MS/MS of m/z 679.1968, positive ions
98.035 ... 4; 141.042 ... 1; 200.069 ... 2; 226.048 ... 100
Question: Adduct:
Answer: [2M+H]+
Question: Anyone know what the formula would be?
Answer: C14H12F3N5O2
Question: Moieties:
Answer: amide, benzene ring, indole, trifluoromethyl
Question: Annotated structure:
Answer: C(NC(=O)c1cc2cc(C(F)(F)F)ccc2n1C)c1n[nH]c(=O)[nH]1
Question: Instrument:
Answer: Bruker timsTOF Pro 2
Question: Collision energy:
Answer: 60 eV
Question: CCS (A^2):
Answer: 246.2
